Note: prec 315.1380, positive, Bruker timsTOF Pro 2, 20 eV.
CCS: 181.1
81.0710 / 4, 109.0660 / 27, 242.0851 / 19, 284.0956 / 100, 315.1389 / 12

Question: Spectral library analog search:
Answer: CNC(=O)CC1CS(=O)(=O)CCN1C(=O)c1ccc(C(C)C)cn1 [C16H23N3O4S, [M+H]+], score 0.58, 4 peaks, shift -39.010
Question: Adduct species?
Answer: [M+H]+
Question: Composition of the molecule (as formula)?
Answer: C14H22N2O4S
Question: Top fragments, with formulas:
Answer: 284.0956 C13H18NO4S+; 242.0851 C11H16NO3S+; 109.0660 C7H9O+; 81.0710 C6H9+
Question: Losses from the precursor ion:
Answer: CH5N (methylamine) to 284.0956
Question: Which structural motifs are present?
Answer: amide; sulfone; alkyne
Question: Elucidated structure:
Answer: CNC(=O)CC1CS(=O)(=O)CCN1C(=O)C#CC(C)(C)C
Question: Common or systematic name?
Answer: 2-[4-(4,4-dimethylpent-2-ynoyl)-1,1-dioxo-1lambda6-thiomorpholin-3-yl]-N-methylacetamide
